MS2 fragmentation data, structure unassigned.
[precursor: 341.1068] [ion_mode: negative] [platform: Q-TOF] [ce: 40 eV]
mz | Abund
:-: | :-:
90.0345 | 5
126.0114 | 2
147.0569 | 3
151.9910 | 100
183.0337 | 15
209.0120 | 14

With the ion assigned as [M-H]-, the free molecule has mass 341.1068 + 1.0073 = 342.1141.
74 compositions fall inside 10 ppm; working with C19H19ClN2O2 (+1.7 ppm; RDBE 11).
What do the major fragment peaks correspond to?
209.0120 C9H6ClN2O2-, loss of C10H12
183.0337 C8H8ClN2O-, loss of C11H10O
151.9910 C7H3ClNO-, loss of C12H15NO
90.0345 C6H4N-, loss of C13H14ClNO2
Here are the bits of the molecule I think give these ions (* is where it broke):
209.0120 *C(=O)Nc1cc(C(=O)NC)ccc1Cl
183.0337 *Nc1cc(C(=O)NC)ccc1Cl
Best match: CNC(=O)c1ccc(Cl)c(NC(=O)C2CCCc3ccccc32)c1 [C19H19ClN2O2]
